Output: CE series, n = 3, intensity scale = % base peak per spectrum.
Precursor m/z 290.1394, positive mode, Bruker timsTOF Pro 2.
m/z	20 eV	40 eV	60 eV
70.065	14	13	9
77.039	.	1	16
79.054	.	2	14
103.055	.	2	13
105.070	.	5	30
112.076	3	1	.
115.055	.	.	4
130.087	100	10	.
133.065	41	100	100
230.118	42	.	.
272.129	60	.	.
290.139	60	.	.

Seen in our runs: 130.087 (C6H12NO2+) tops the low-energy scan, 133.065 (C9H9O+) tops the high-energy scan.
{"adduct": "[M+H]+", "formula": "C16H19NO4", "smiles": "O=C(O)CC1CCCN1C(=O)Cc1ccc2c(c1)CCO2", "name": "2-{1-[2-(2,3-dihydro-1-benzofuran-5-yl)acetyl]pyrrolidin-2-yl}acetic acid"}
